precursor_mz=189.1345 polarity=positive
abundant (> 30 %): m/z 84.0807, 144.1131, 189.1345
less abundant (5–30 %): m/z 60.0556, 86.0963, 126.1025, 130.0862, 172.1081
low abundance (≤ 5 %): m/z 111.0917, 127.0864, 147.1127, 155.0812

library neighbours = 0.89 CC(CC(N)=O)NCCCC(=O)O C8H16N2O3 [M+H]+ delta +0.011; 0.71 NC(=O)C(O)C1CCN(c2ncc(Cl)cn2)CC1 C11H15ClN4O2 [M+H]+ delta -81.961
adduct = [M+H]+
formula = C7H16N4O2
precursor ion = C7H17N4O2+
class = Amino acids, peptides, and analogues
smiles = NC(N)=NCCCCC(N)C(=O)O
name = L-Homoarginine
main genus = Lathyrus
instrument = Orbitrap ID-X
collision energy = NCE 20%
